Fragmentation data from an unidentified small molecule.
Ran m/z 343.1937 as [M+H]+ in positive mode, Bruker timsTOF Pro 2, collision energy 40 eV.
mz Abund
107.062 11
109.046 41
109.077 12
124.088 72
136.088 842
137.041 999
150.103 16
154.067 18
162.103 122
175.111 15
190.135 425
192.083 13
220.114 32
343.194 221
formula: C19H23FN4O
smiles: CCc1cc(N2CCC(NC(=O)c3cccc(C)c3F)CC2)ncn1
